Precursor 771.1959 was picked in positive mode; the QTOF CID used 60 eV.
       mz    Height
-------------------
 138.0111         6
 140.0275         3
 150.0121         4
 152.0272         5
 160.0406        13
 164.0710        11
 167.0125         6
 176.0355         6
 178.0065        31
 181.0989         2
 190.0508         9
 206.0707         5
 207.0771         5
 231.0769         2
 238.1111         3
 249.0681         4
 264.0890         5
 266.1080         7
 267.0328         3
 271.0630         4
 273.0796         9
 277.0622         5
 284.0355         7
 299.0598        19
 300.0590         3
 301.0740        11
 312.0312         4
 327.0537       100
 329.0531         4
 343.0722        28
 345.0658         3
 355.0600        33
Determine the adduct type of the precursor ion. [2M+H]+. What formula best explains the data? C18H16ClN5O3. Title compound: 1-(2-chlorophenyl)-N-[2-methoxy-5-(methylcarbamoyl)phenyl]-1H-1,2,3-triazole-4-carboxamide. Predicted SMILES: CNC(=O)c1ccc(OC)c(NC(=O)c2cn(-c3ccccc3Cl)nn2)c1.
